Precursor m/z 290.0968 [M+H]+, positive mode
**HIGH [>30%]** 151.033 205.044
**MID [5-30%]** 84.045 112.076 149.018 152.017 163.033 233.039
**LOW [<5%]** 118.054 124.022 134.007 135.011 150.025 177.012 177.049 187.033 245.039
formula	C14H15N3O2S
precursor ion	C14H16N3O2S+
fragments	233.039 C11H9N2O2S+; 205.044 C10H9N2OS+; 187.033 C10H7N2S+; 163.033 C8H7N2S+; 151.033 C7H7N2S+; 149.018 C7H5N2S+; 112.076 C6H10NO+; 84.045 C4H6NO+
rdbe	9
smiles	CCN1CC(C(=O)Nc2ccc3scnc3c2)CC1=O
instrument	Bruker timsTOF Pro 2
collision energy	40 eV
ccs	173.7
